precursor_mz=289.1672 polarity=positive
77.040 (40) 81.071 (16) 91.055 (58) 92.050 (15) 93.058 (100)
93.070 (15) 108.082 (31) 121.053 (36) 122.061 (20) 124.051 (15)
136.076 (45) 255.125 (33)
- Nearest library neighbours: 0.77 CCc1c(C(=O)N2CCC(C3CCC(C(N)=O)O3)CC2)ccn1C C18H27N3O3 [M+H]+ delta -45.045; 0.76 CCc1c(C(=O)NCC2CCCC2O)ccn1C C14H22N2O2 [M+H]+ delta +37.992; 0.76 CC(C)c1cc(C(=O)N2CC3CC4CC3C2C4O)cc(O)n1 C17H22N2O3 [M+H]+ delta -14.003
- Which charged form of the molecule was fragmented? [M+H]+
- Formula: C15H20N4O2
- Formula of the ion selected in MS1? C15H21N4O2+
- Major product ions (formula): 255.125 C14H15N4O+; 136.076 C8H10NO+; 93.058 C6H7N+
- Structure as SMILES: CCc1n[nH]c(NC(=O)c2cc(O)nc(C(C)C)c2)c1C
- Identify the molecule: N-(3-ethyl-4-methyl-1H-pyrazol-5-yl)-2-hydroxy-6-(propan-2-yl)pyridine-4-carboxamide
- Which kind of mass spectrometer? Bruker timsTOF Pro 2
- Which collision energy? 60 eV
- Collision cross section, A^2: 179.6
